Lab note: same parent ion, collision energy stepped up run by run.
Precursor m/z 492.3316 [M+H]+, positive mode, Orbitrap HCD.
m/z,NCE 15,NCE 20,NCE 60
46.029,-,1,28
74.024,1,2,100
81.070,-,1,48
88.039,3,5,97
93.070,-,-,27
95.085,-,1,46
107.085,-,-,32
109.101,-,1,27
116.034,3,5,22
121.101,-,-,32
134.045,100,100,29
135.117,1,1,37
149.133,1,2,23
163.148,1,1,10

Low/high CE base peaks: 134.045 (C4H8NO4+) / 74.024 (C2H4NO2+).
Formula	C28H45NO6
Smiles	CC(CCC(=O)O)C1CCC2C3CCC4CC(OC(=O)C(N)CC(=O)O)CCC4(C)C3CCC12C
Name	alpha-2,3-sialyltransferase-IN-1
